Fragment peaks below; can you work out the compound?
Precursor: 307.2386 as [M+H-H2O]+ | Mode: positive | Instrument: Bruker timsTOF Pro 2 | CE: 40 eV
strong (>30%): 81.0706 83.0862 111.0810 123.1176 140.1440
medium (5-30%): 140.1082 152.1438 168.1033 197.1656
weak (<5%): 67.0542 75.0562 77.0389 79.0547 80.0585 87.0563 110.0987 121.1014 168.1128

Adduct [M+H-H2O]+ -> M = 307.2386 + 17.0033 = 324.2419 Da
Even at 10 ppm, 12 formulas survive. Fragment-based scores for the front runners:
C11H32N8OS -0.3 ppm, 69%
C18H32N2O3 +1.8 ppm, 99%
C12H33N6O2P +5.0 ppm, 97%
C11H29FN8O2 +6.6 ppm, 96%
C13H30F2N6O -9.3 ppm, 68%
Coverage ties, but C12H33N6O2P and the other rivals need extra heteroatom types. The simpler C18H32N2O3 is right (+1.8 ppm; RDBE 4).
Explaining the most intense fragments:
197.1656 C11H21N2O+, loss of C7H10O
168.1033 C9H14NO2+, loss of C9H17N
152.1438 C10H18N+, loss of C8H13NO2
140.1440 C9H18N+, loss of C9H13NO2
140.1082 C8H14NO+, loss of C10H17NO
123.1176 C9H15+, loss of C9H16N2O2
111.0810 C7H11O+, loss of C11H20N2O
83.0862 C6H11+, loss of C12H20N2O2
81.0706 C6H9+, loss of C12H22N2O2
Product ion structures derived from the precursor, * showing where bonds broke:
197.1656 *NCC(=O)NCC(*)(C)C1CCCCC1
168.1033 *C(=O)CNC(=O)CC1CCCC1
140.1440 *NCC(*)(C)C1CCCCC1
140.1082 *CNC(=O)CC1CCCC1
Spectrum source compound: CC(O)(CNC(=O)CNC(=O)CC1CCCC1)C1CCCCC1, C18H32N2O3.
